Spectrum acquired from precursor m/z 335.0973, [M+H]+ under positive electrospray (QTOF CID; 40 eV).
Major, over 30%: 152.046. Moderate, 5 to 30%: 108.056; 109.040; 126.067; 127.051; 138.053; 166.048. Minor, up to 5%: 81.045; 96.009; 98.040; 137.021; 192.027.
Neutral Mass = 334.0889
Precursor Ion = C12H14F3N4O4+
Fragments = 152.046 C6H6N3O2+; 138.053 C5H7F3N+; 127.051 C5H7N2O2+
Formula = C12H13F3N4O4
Rdbe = 7
Groups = carboxylic acid; methoxy; urea; pyrrolidine; pyrimidine; trifluoromethyl
Smiles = COc1nccc(NC(=O)N2CC(C(=O)O)C(C(F)(F)F)C2)n1
